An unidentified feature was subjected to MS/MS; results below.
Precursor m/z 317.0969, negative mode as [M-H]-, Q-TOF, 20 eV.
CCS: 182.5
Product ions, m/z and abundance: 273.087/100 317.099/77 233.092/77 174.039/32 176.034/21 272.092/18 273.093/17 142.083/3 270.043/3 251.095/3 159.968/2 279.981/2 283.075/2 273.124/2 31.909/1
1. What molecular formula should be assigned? C16H18N2O3S
2. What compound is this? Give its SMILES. COc1cccc(CNC(=O)CCNC(=O)c2cccs2)c1
